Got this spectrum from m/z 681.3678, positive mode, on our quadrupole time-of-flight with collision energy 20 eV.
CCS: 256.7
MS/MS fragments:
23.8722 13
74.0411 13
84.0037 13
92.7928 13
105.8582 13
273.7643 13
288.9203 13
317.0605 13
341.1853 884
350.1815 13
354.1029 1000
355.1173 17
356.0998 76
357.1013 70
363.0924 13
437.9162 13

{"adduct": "[2M+H]+", "formula": "C20H24N2O3"}
